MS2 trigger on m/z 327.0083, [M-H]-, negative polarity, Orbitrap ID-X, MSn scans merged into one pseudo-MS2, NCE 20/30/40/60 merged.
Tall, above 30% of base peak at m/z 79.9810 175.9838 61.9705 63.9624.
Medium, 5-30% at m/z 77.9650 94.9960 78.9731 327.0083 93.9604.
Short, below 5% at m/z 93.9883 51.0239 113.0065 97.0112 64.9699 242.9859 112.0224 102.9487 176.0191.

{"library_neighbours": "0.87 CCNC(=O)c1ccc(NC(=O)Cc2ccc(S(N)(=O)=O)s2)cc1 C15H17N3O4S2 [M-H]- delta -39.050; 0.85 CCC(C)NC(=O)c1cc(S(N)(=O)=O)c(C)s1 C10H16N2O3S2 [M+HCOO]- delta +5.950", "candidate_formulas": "C10H11F3N2O3S2 (-2.3 ppm), C13H10FO7P (+2.3 ppm), C10H15Cl2N2O4P (+2.8 ppm), C18H7F3OS (-4.2 ppm); 58 CHNOPSFCl formulas within 5 ppm", "formula": "C10H11F3N2O3S2", "groups": "amide; sulfonamide; thiophene; trifluoromethyl", "smiles": "NS(=O)(=O)c1ccc(CC(=O)NC2(C(F)(F)F)CC2)s1"}
